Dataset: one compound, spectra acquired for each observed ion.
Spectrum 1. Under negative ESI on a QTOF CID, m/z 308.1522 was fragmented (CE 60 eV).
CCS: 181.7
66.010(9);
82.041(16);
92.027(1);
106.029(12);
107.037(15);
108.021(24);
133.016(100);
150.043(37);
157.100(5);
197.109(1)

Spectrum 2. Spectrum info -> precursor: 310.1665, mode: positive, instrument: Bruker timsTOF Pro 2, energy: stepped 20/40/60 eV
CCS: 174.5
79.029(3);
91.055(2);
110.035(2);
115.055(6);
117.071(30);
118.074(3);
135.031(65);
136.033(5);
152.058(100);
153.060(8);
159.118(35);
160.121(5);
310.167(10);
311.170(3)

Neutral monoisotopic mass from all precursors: 309.1595 from 308.1522 as [M-H]-, 309.1592 from 310.1665 as [M+H]+.
{"formula": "C17H19N5O", "fragments": "from the [M+H]+ precursor, 159.118 C12H15+; 152.058 C5H6N5O+; 135.031 C5H3N4O+; 117.071 C9H9+; 115.055 C9H7+", "smiles": "CC(C)c1ccc2c(c1)C(Nc1nc(=O)c3cn[nH]c3[nH]1)CC2"}
